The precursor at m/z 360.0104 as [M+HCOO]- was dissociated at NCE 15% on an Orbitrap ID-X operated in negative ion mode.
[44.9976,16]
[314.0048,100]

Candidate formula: C12H14INO. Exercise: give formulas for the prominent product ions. 314.0048 C12H13INO-. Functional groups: amide, benzene ring. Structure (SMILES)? O=C(Nc1ccc(I)cc1)C1CCCC1. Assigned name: N-(4-iodophenyl)cyclopentanecarboxamide.
